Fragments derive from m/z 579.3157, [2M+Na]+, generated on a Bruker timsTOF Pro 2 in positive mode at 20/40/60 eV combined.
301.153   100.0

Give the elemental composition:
C15H22N2O3
Note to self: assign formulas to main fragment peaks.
301.153 C15H22N2NaO3+
Rings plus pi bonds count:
6
